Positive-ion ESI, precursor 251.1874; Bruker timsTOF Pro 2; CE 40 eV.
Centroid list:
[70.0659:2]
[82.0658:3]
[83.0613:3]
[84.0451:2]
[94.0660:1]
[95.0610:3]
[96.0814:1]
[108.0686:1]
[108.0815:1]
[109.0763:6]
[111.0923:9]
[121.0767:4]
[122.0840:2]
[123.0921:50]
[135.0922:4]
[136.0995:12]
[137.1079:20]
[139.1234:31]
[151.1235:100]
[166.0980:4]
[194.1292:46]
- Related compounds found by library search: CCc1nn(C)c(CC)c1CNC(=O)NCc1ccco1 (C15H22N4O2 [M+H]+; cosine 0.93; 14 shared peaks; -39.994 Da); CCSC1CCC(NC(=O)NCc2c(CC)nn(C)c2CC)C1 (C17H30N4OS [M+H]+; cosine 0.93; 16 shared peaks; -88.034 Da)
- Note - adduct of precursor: [M+H]+
- Neutral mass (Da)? 250.1794
- Empirical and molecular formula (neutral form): C13H22N4O
- Anyone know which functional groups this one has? urea, pyrazole
- SMILES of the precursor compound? CCc1nn(C)c(CC)c1CNC(=O)N1CCC1
